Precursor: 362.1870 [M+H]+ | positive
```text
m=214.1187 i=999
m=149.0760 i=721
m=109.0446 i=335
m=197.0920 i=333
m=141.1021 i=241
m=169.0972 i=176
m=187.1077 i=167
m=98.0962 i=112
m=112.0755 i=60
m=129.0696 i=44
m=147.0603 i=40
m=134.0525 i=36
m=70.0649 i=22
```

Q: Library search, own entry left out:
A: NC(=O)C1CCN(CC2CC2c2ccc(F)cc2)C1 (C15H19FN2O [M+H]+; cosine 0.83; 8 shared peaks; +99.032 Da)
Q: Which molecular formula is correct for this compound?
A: C19H24FN3O3
Q: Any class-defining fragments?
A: 109.0446 = fluorobenzyl
Q: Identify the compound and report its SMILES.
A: CCC1(CC)NC(=O)N(CC(=O)NC2CCCc3ccc(F)cc32)C1=O
Q: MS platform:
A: Orbitrap ID-X
Q: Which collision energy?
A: NCE 15/20/60 merged
